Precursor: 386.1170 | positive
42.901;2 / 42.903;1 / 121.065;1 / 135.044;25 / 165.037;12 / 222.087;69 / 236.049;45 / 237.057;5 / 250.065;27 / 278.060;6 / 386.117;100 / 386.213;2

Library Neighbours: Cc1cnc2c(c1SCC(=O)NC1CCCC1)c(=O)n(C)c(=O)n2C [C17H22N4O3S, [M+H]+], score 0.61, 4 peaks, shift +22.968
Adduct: [M+H]+
Formula: C19H19N3O4S
Fragments: 278.060 C12H12N3O3S+, 250.065 C11H12N3O2S+, 236.049 C10H10N3O2S+, 165.037 C9H9OS+, 135.044 C8H7O2+
Smiles: COc1ccc(C(=O)CSc2c(C)cnc3c2c(=O)n(C)c(=O)n3C)cc1
Instrument: Orbitrap ID-X
Collision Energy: 20% (normalized)
